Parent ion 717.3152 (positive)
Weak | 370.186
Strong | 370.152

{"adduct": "[2M+Na]+", "formula": "C21H21N3O2", "instrument": "Bruker timsTOF Pro 2", "collision_energy": "stepped 20/40/60 eV", "ccs": "263.6"}
